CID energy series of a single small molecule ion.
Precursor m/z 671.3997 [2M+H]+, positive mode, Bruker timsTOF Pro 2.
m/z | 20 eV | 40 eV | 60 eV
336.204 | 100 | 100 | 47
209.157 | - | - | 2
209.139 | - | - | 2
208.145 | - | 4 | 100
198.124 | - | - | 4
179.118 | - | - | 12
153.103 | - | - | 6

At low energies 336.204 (C16H26N5O3+) dominates the spectrum; 208.145 (C11H18N3O+) does so at high energies.
Q: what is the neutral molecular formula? C16H25N5O3
Translate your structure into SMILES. CCc1nnc(C2CCCN(CC(=O)N3CCNC(=O)C3)C2C)o1
